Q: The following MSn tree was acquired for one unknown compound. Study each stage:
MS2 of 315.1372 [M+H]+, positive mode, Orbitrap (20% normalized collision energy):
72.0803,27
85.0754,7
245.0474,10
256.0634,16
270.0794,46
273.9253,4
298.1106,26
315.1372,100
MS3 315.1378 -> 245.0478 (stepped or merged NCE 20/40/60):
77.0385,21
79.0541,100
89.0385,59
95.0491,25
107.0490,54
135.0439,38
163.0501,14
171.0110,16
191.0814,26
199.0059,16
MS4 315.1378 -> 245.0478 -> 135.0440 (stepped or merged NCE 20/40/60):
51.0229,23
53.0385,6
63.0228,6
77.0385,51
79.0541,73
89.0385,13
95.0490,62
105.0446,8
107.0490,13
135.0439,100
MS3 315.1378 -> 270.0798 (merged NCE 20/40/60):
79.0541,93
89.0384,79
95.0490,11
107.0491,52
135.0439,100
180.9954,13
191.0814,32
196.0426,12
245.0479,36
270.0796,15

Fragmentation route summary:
C14H23N2O4S+ -(C2H7N)-> C12H16NO4S+
{"formula": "C14H22N2O4S", "smiles": "CCOC(=O)Cc1cccc(S(=O)(=O)NC(C)CCN)c1"}
